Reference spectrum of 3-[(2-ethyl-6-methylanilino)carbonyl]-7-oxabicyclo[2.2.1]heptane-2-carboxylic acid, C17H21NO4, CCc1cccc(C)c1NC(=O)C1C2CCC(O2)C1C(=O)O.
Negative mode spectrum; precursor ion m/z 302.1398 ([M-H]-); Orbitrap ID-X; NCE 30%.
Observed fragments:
strong (>30%): 258.1499 228.1029 134.0972 111.0083
medium (5-30%): 167.0349 123.0449
